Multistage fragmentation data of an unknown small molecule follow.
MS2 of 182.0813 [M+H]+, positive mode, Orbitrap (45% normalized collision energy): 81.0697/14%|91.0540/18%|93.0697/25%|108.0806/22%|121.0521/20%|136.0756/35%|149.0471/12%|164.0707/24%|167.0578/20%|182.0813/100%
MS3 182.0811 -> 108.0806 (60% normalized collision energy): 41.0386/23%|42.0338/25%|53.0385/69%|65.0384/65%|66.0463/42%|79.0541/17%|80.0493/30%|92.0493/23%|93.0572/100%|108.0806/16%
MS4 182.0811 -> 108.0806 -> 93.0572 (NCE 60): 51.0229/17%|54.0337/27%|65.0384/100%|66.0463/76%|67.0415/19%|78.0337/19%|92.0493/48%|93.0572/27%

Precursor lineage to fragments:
C9H12NO3+ -(C2H2O3)-> C7H10N+ -(CH3)-> C6H7N+
formula	C9H11NO3
smiles	CC(C)c1ccc(C(=O)O)c(=O)[nH]1
